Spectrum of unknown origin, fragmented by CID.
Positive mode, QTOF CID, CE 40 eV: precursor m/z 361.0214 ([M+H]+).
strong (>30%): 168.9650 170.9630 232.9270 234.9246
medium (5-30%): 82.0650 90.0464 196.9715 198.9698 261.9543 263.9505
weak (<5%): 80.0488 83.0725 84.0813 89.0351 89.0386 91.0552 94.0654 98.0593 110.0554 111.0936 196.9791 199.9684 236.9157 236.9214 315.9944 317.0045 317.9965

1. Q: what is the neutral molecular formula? C13H17BrN2O3S
2. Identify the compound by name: 1-(4-bromo-3-methylbenzenesulfonyl)piperidine-4-carboxamide
3. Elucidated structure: C1CN(S(=O)(=O)c2ccc(Br)c(C)c2)CCC1C(N)=O
